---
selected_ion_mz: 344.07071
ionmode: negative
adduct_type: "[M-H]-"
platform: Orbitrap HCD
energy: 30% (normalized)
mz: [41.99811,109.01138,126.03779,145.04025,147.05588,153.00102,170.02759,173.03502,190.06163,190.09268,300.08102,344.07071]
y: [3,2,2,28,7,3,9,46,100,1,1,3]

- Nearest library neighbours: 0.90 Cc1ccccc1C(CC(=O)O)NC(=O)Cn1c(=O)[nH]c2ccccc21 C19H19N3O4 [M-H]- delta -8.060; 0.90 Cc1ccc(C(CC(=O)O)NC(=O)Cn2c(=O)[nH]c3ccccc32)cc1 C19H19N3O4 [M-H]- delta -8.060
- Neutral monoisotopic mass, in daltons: 345.0783
- Which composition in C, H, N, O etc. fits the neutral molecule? C16H15N3O4S
- Write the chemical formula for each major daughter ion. 190.06163 C9H8N3O2-; 173.03502 C9H5N2O2-; 170.02759 C7H8NO2S-; 147.05588 C8H7N2O-; 145.04025 C8H5N2O-; 41.99811 CNO-
- Structurally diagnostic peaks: 41.99811 = cyanate
- How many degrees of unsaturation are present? 11
- Compound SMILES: O=C(O)CC(NC(=O)Cn1c(=O)[nH]c2ccccc21)c1cccs1
